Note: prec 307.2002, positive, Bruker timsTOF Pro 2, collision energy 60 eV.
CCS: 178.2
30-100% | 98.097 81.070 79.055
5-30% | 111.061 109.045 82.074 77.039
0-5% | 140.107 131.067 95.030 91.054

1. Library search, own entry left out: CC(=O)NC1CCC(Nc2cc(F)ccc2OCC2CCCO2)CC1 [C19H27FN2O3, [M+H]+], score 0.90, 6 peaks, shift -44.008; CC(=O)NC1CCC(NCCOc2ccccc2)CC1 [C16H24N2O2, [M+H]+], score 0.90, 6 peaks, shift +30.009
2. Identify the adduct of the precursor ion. [M+H]+
3. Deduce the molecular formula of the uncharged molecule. C15H25F3N2O
4. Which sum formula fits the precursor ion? C15H26F3N2O+
5. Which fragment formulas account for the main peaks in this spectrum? 98.097 C6H12N+; 81.070 C6H9+; 79.055 C6H7+
6. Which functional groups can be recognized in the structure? amide, secondary amine, trifluoromethyl
7. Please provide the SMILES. CC(=O)NC1CCC(NC2CCC(C(F)(F)F)CC2)CC1
8. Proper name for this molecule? N-(4-{[4-(trifluoromethyl)cyclohexyl]amino}cyclohexyl)acetamide
